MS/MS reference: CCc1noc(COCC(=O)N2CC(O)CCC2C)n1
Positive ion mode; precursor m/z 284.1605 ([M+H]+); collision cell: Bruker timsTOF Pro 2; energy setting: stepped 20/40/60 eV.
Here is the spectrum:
284.1614, 100 "C13H22N3O4+" / 141.0664, 47 "C6H9N2O2+" / 169.0616, 39 "C7H9N2O3+" / 98.0967, 37 "C6H12N+" / 111.0557, 15 "C5H7N2O+" / 186.1138, 14 "C9H16NO3+" / 83.0606, 12 "C4H7N2+" / 110.0970, 10 "C7H12N+" / 128.1076, 8 "C7H14NO+" / 266.1509, 6 "C13H20N3O3+" / 81.0701, 5 "C6H9+" / 81.0575, 5 "C5H7N+" / 116.1074, 3 "C6H14NO+" / 156.1023, 3 "C8H14NO2+" / 114.0915, 3 "C6H12NO+" / 79.0546, 2 "C6H7+"
Ion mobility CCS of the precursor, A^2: 165.1
